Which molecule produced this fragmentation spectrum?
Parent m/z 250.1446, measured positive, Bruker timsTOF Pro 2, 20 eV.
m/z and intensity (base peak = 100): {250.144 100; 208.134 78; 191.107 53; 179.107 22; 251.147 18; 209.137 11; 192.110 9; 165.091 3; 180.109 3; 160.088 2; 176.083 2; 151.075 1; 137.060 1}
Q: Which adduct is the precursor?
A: [M+H]+
Q: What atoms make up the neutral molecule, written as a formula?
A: C14H19NO3
Q: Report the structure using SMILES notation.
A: COc1cc(OC)cc(C2CCN(C(C)=O)C2)c1
